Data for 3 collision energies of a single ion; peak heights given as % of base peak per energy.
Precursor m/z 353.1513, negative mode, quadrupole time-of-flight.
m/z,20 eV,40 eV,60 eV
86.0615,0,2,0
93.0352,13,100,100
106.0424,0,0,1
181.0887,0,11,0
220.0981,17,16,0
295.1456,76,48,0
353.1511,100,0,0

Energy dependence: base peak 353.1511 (C20H21N2O4-) at low CE -> 93.0352 (C6H5O-) at high CE.
Question: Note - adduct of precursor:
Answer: [M-H]-
Question: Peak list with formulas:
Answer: 295.1456 C18H19N2O2-; 93.0352 C6H5O-
Question: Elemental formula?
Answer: C20H22N2O4
Question: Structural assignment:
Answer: O=C(COc1ccccc1)Nc1ccc(CC(=O)N2CCOCC2)cc1
